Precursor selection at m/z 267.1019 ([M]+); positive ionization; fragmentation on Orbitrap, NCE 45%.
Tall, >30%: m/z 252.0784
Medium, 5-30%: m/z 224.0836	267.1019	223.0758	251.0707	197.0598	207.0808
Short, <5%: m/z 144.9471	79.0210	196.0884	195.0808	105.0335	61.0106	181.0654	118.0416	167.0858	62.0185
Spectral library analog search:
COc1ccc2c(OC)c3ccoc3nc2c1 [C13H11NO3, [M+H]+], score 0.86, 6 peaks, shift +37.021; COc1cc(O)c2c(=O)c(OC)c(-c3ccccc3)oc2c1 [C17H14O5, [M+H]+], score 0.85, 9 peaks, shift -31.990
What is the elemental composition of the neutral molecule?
C17H15O3+
Molecular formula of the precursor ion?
C17H15O3+
Neutral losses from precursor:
CH3 (a methyl radical) to 252.0784
Anyone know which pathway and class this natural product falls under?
Shikimates and Phenylpropanoids > Flavonoids > Flavones
Deduced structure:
COc1c(C)c(O)cc2[o+]c(-c3ccccc3)ccc12
Chemical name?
Dracorhodin
Which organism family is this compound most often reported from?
Arecaceae
